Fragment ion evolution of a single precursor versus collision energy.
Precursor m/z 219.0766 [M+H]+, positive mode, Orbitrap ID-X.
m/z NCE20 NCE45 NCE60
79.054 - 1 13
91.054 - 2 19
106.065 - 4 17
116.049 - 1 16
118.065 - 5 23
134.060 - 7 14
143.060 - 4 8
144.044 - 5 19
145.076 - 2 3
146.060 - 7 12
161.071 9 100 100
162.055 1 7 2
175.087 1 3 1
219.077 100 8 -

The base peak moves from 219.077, C11H11N2O3+, at the lowest energy to 161.071, C9H9N2O+, at the highest.
Formula: C11H10N2O3
Smiles: Cc1cccc2c(=O)n(CC(=O)O)cnc12
